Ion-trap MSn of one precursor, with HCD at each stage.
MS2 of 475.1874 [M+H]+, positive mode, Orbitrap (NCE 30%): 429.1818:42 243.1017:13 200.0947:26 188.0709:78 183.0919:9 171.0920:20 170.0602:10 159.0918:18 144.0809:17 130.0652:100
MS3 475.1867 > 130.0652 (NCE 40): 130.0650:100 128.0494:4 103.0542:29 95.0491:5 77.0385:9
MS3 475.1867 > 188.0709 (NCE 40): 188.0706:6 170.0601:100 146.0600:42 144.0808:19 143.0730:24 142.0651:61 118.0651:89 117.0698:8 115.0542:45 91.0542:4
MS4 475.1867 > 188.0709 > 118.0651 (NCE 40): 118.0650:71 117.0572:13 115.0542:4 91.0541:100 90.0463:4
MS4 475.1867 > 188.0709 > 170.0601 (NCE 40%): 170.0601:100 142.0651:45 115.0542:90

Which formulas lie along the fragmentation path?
C27H27N2O6+ -(C18H19NO6)-> C9H8N+
C27H27N2O6+ -(C16H17NO4)-> C11H10NO2+ -(C3H2O2)-> C8H8N+
C27H27N2O6+ -(C16H17NO4)-> C11H10NO2+ -(H2O)-> C11H8NO+
1. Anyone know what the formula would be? C27H26N2O6
2. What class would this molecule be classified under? Organic acids and derivatives > Carboxylic acids and derivatives
3. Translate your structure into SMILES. c1cc(OCC(=O)NC(Cc2c[nH]c3ccccc23)C(=O)O)c(C)c2oc(=O)c3c(c12)CCCC3
4. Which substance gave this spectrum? EiM07-17243
